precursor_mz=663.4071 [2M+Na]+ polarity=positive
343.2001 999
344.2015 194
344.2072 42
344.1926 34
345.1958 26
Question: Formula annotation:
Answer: C18H28N2O3
Question: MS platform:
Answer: Bruker timsTOF Pro 2
Question: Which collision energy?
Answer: 20 eV
Question: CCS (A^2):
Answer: 244.3
